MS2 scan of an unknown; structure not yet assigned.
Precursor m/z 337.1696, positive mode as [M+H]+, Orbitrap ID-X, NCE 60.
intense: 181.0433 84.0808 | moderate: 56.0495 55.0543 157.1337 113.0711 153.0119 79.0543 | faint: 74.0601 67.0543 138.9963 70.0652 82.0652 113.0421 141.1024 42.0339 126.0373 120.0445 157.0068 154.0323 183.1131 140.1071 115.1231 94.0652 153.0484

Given [M+H]+, one obtains M = 337.1696 - 1.0073 = 336.1623 Da.
Of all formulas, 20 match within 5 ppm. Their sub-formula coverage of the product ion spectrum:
C16H24N4O2S +1.0 ppm, 100%
C15H26ClFN2O3 +2.2 ppm, 60%
C13H25FN4O3S -2.4 ppm, 60%
C11H25ClN8S +3.5 ppm, 85%
C14H29N2O3PS -3.9 ppm, 60%
Flag: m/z 157.1337 has no C11H25ClN8S-derived formula; C16H24N4O2S gives C8H17N2O+.
On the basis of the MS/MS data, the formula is C16H24N4O2S (+1.0 ppm; 7 rings and double bonds).
Taking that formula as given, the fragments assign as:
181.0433 C8H9N2OS+, loss of C8H16N2O
157.1337 C8H17N2O+, loss of C8H8N2OS
153.0119 C6H5N2OS+, loss of C10H20N2O
113.0711 C5H9N2O+, loss of C11H16N2OS
84.0808 C5H10N+, loss of C11H15N3O2S; tetrahydropyridinium (piperidine type)
79.0543 C6H7+, loss of C10H18N4O2S
74.0601 C3H8NO+, loss of C13H17N3OS
56.0495 C3H6N+, loss of C13H19N3O2S
55.0543 C4H7+, loss of C12H18N4O2S
Fragment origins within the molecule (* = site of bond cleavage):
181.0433 *C(=O)Nc1nc2c(s1)CCCC2
157.1337 *N1CCC(N(C)C(C)=O)CC1
84.0808 *C1CCN(*)CC1
74.0601 *N(C)C(C)=O
In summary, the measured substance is CC(=O)N(C)C1CCN(C(=O)Nc2nc3c(s2)CCCC3)CC1, of composition C16H24N4O2S.
